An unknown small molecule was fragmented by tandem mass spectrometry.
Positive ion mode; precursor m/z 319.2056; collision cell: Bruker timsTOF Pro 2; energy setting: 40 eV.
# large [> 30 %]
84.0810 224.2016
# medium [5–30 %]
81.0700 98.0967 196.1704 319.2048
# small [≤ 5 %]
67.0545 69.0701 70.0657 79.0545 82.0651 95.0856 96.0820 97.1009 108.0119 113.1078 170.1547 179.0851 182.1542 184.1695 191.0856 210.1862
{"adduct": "[M+H]+", "formula": "C15H30N2O3S", "name": "N-{1-[4-(oxan-4-yl)butyl]piperidin-3-yl}methanesulfonamide", "smiles": "CS(=O)(=O)NC1CCCN(CCCCC2CCOCC2)C1"}
